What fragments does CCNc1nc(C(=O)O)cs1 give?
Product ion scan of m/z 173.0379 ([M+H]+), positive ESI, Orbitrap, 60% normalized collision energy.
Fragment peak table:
High (30-100%):
44.0493, 44.9792, 56.0493, 56.9791, 71.9899, 83.9900
Mid (5-30%):
67.0288, 173.0379
